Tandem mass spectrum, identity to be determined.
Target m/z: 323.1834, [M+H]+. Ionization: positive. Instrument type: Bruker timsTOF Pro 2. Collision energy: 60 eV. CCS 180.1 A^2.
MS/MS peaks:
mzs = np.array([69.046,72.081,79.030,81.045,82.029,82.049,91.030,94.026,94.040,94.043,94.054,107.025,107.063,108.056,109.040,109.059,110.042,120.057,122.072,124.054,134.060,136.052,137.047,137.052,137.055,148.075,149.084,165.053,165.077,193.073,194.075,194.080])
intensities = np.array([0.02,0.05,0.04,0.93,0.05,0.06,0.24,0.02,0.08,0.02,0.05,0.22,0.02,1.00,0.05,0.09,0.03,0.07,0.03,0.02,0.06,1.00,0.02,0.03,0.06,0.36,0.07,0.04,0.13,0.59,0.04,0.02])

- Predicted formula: C14H22N6O3
- SMILES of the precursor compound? CC(C)NC(=O)CN(C)Cc1nc2c(=O)n(C)c(=O)n(C)c2[nH]1
